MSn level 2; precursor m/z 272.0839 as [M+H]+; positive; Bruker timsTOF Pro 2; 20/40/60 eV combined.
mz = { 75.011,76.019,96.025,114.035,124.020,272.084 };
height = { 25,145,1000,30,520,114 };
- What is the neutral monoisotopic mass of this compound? 271.0757
- Which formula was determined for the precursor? C14H11FN3O2+
- Interpreted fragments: 96.025 C5H3FN+
- Can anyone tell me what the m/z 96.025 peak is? C5H3FN+
- What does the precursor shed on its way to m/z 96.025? C9H8N2O2
- Composition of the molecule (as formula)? C14H10FN3O2
- RDB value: 11
- Present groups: methoxy; benzene ring; pyridine; aryl fluoride
- Canonical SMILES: COc1ccc(-c2noc(-c3ccc(F)cn3)n2)cc1
